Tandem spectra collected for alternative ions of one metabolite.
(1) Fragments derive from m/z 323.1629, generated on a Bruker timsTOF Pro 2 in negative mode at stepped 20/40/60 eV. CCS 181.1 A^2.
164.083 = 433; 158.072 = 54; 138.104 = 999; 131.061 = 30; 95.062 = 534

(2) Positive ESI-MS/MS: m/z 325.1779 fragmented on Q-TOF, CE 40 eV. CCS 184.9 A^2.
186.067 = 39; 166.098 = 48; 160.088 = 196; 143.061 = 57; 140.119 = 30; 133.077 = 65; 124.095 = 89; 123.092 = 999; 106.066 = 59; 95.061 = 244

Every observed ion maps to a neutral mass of 324.1702 from 323.1629 as [M-H]-, 324.1706 from 325.1779 as [M+H]+.
{"formula": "C17H20N6O", "fragments": "from the [M-H]- precursor, 164.083 C8H10N3O-, 158.072 C9H8N3-, 138.104 C7H12N3-, 95.062 C5H7N2-", "name": "3-[1-(5-methyl-1H-pyrazol-3-yl)propan-2-yl]-1-(1-phenyl-1H-pyrazol-4-yl)urea", "smiles": "Cc1cc(CC(C)NC(=O)Nc2cnn(-c3ccccc3)c2)n[nH]1"}
